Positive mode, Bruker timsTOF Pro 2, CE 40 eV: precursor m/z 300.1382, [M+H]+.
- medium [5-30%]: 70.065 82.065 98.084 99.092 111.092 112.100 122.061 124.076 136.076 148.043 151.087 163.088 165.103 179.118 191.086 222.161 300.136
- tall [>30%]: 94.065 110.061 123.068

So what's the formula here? C13H21N3O3S
What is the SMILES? Cn1ccc(CN2CCCN(S(C)(=O)=O)CC2)cc1=O
Any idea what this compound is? 4-[(4-methanesulfonyl-1,4-diazepan-1-yl)methyl]-1-methyl-1,2-dihydropyridin-2-one
